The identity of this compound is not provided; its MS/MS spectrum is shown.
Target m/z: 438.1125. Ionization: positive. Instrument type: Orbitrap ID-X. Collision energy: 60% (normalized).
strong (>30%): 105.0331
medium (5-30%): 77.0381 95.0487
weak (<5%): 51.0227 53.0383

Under [M+H]+, neutral M equals 438.1125 - 1.0073 = 437.1052 Da.
Accurate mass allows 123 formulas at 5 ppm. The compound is C22H19N3O5S (+1.6 ppm, 15 rings plus double bonds).
Going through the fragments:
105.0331 C7H5O+, loss of C15H15N3O4S; benzoyl
77.0381 C6H5+, loss of C16H15N3O5S; phenyl
Suggested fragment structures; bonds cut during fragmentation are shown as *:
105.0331 *C(=O)c1ccccc1
77.0381 *c1ccccc1
Hence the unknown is COc1cc(NC2=NS(=O)(=O)c3ccccc32)c(OC)cc1NC(=O)c1ccccc1, corresponding to C22H19N3O5S.
